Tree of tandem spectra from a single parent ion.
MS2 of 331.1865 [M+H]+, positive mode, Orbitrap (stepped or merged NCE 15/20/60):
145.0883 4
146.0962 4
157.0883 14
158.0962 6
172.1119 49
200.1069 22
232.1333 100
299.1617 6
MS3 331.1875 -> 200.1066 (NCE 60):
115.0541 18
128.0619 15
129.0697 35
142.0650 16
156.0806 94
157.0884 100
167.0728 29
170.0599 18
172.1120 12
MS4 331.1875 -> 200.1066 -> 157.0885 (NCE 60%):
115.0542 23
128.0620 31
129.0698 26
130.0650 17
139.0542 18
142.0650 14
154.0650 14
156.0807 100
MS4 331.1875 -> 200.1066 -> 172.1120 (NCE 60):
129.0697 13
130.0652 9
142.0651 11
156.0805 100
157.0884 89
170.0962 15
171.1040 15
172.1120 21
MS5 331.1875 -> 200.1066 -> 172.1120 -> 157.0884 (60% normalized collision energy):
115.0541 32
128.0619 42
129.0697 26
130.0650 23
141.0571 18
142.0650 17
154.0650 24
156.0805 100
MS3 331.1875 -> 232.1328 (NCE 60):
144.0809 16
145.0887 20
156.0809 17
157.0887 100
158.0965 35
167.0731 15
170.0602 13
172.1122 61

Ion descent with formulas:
C16H23N6O2+ -(C3H9N5O)-> C13H14NO+ -(C2H3O)-> C11H11N+
C16H23N6O2+ -(C3H9N5O)-> C13H14NO+ -(CO)-> C12H14N+ -(CH3)-> C11H11N+
C16H23N6O2+ -(C2H5N5)-> C14H18NO2+
{"formula": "C16H22N6O2", "smiles": "COC(=O)N1CCCC(Nc2nnn(C)n2)c2cc(C)cc(C)c21"}
